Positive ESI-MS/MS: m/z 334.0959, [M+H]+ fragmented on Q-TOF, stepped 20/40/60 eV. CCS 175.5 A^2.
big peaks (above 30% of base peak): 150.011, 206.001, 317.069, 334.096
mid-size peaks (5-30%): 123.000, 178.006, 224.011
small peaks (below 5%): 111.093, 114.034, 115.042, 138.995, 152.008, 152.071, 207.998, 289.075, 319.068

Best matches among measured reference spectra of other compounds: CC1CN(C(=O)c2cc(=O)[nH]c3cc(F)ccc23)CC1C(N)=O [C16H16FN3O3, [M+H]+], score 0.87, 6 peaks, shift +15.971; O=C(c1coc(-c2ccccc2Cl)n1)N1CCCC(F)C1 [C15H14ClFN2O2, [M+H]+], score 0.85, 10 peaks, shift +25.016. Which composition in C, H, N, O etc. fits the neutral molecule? C16H16ClN3O3. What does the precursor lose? H3N (ammonia) to 317.069. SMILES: CC1CN(C(=O)c2coc(-c3ccccc3Cl)n2)CC1C(N)=O.
